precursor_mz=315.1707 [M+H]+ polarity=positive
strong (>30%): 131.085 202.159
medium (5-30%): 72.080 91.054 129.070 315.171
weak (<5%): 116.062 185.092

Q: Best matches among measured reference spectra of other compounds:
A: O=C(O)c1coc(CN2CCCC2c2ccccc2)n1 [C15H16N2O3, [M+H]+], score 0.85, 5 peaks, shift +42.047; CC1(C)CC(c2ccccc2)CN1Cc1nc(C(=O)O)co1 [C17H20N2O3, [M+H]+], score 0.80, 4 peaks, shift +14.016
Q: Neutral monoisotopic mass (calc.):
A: 314.1630
Q: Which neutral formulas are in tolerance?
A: C18H22N2O3 (+1.2 ppm), C11H28ClN4O2P (-1.3 ppm), C15H26ClF3O (+3.2 ppm), C13H23ClN6O (+3.9 ppm), C12H23N6O2P (+4.5 ppm); 19 CHNOPSFCl formulas within 5 ppm
Q: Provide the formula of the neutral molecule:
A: C18H22N2O3
Q: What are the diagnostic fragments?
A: 91.054 = benzyl/tropylium
Q: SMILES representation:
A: CCCN(Cc1nc(C(=O)O)co1)C1CCc2ccccc2C1
Q: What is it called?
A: 2-{[propyl(1,2,3,4-tetrahydronaphthalen-2-yl)amino]methyl}-1,3-oxazole-4-carboxylic acid
Q: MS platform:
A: Orbitrap ID-X
Q: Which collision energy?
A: merged NCE 20/30/60
